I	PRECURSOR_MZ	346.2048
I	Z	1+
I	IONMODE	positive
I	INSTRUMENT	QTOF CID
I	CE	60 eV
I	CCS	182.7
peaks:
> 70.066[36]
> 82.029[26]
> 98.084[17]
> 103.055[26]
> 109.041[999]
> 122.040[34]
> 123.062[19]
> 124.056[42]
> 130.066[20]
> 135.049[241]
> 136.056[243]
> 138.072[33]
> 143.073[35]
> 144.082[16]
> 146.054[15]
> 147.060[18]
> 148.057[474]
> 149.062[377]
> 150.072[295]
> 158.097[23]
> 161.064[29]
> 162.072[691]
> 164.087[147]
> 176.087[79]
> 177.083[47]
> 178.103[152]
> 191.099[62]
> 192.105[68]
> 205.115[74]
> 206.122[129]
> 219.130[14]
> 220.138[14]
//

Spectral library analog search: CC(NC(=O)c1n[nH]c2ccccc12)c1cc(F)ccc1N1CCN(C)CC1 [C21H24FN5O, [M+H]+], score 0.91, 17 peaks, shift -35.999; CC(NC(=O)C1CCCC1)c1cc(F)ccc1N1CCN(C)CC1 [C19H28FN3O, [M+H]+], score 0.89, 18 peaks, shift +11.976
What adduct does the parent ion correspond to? [M+H]+
Which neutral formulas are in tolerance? C18H24FN5O (+3.0 ppm), C12H26F3N5O3 (-3.6 ppm), C21H23N5 (+6.3 ppm), C9H28ClN9O3 (-8.2 ppm), C11H29FN5O4P (+9.9 ppm); 25 CHNOPSFCl formulas within 10 ppm
Which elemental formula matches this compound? C18H24FN5O
In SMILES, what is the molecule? Cc1[nH]ncc1C(=O)NC(C)c1cc(F)ccc1N1CCN(C)CC1
